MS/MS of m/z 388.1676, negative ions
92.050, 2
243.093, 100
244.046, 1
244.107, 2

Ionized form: [M+HCOO]-
Candidate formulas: C19H22FN3O2 (-0.6 ppm), C14H25F4N3S (-3.3 ppm), C12H19F2N9O (+3.9 ppm), C11H23F2N5O5 (+7.8 ppm), C13H29NO7S (+8.5 ppm); 43 CHNOPSFCl formulas within 10 ppm
Provide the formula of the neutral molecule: C19H22FN3O2
Main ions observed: 243.093 C14H12FN2O-
Functional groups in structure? amide, urea, benzene ring, aryl fluoride
Canonical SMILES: CN(C)C(=O)CCNC(=O)NC(c1ccccc1)c1cccc(F)c1
What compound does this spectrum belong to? 3-({[(3-fluorophenyl)(phenyl)methyl]carbamoyl}amino)-N,N-dimethylpropanamide
Instrument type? Bruker timsTOF Pro 2
CE: 20 eV
Collision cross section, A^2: 193.7
